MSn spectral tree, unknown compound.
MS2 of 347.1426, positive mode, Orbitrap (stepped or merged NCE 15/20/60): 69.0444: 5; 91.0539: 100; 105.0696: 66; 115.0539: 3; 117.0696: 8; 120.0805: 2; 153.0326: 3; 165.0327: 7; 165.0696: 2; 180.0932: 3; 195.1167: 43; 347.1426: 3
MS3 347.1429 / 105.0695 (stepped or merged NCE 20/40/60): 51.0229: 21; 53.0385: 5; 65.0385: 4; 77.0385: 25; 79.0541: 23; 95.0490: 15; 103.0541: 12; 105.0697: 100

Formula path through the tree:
C18H23N2O3S+, minus C10H14N2O3S gives C8H9+
1. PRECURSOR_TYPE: [M+H]+
2. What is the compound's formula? C18H22N2O3S
3. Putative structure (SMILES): S(C)(=O)(=O)N(CC(=O)NCc1ccc(C)cc1)Cc1ccccc1
4. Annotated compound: 2-[benzyl(methylsulfonyl)amino]-N-(4-methylbenzyl)acetamide
